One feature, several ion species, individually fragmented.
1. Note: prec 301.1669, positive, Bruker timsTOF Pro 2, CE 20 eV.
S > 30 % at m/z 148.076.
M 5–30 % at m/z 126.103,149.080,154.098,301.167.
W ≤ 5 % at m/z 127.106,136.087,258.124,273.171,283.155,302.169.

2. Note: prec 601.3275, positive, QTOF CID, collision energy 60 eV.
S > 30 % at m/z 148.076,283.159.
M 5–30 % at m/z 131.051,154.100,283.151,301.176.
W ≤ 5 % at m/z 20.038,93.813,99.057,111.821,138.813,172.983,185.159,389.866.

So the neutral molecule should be 300.1596 from 301.1669 as [M+H]+; 300.1601 from 601.3275 as [2M+H]+.
FORMULA	C16H20N4O2
FRAGMENTS	from the [2M+H]+ precursor, 148.076 C9H10NO+; 131.051 C9H7O+
SMILES	CCc1cc(NC(=O)C2NCCOc3ccccc32)nn1C
